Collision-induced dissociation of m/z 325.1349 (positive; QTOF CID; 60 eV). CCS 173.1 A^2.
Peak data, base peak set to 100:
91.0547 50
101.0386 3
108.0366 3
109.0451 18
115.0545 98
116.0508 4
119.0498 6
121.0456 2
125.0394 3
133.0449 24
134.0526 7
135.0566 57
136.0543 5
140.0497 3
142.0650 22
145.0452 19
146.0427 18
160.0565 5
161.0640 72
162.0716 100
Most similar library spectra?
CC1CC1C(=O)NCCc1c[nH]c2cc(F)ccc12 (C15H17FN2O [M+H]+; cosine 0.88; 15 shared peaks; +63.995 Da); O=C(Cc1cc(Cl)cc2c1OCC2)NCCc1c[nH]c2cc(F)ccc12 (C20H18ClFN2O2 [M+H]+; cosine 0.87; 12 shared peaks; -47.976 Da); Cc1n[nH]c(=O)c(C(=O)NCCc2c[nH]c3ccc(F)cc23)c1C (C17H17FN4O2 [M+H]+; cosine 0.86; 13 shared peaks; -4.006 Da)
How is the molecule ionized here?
[M+H]+
exact_mass_neutral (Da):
324.1274
Composition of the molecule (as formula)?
C19H17FN2O2
Structure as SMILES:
O=C(NCCc1c[nH]c2cc(F)ccc12)C1COc2ccccc21
Identify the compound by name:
N-[2-(6-fluoro-1H-indol-3-yl)ethyl]-2,3-dihydro-1-benzofuran-3-carboxamide
